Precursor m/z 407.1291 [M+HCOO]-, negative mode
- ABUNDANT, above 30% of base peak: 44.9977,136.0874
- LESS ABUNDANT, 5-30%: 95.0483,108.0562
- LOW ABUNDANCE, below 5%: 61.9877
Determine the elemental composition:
C18H20ClFN4O
Note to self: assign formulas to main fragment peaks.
136.0874 C7H10N3-; 108.0562 C5H6N3-; 95.0483 C4H5N3-
Compound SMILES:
Cc1nnc2n1CC(C(=O)NCC1(c3ccc(F)cc3Cl)CC1)CC2
Which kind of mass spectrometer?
Orbitrap ID-X
Collision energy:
NCE 60
